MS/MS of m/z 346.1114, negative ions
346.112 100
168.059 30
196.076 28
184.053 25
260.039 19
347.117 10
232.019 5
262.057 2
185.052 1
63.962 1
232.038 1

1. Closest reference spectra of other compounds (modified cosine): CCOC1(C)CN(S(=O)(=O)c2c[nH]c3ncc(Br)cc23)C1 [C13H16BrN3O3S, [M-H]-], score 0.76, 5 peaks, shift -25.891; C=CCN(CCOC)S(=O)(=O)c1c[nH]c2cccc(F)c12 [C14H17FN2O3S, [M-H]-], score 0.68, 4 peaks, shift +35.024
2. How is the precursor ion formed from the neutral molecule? [M-H]-
3. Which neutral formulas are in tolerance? C18H21NO4S (-1.3 ppm), C13H21F4NO3S (+2.4 ppm), C14H23ClN3O3P (+6.1 ppm); 71 CHNOPSFCl formulas within 10 ppm
4. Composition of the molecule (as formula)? C18H21NO4S
5. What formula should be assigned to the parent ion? C18H20NO4S-
6. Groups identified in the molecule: methoxy; sulfonamide; benzene ring
7. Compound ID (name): 4'-methoxy-N-[(oxolan-2-yl)methyl]-[1,1'-biphenyl]-4-sulfonamide
8. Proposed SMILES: COc1ccc(-c2ccc(S(=O)(=O)NCC3CCCO3)cc2)cc1
9. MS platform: Bruker timsTOF Pro 2
10. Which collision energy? 20/40/60 eV combined
11. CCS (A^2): 192.6
